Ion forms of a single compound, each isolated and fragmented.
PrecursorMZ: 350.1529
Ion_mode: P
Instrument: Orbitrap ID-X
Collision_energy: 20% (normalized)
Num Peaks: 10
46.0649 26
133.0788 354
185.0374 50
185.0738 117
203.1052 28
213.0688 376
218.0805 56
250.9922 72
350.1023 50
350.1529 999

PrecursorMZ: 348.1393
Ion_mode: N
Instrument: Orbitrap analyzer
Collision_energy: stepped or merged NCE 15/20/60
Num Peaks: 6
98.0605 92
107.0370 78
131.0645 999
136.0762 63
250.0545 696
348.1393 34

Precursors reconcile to 349.1456 from 350.1529 as [M+H]+; 349.1466 from 348.1393 as [M-H]-.
{"formula": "C17H23N3O3S", "fragments": "from the [M-H]- precursor, 250.0545 C12H12NO3S-, 136.0762 C8H10NO-, 131.0645 C5H11N2S-, 107.0370 C6H5NO-, 98.0605 C5H8NO-", "smiles": "N(CC)=C1SC(C(=O)Nc2cccc(OCC)c2)CC(=O)N1CC"}
